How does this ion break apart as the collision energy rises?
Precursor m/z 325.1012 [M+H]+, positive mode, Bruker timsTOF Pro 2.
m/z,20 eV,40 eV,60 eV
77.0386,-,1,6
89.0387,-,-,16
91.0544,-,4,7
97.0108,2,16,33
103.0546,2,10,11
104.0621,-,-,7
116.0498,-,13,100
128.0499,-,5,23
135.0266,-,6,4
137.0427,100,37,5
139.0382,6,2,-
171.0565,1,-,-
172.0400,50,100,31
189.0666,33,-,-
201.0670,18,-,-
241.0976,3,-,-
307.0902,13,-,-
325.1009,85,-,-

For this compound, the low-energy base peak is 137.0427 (C8H9S+) and the high-energy base peak is 116.0498 (C8H6N+).
Question: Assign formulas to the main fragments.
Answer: 307.0902 C18H15N2OS+, 201.0670 C11H9N2O2+, 189.0666 C10H9N2O2+, 172.0400 C10H6NO2+, 137.0427 C8H9S+, 128.0499 C9H6N+, 116.0498 C8H6N+, 97.0108 C5H5S+
Question: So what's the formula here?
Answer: C18H16N2O2S
Question: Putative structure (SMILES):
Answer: O=C(c1cc2ccccc2[nH]c1=O)N1CCCC1c1ccsc1
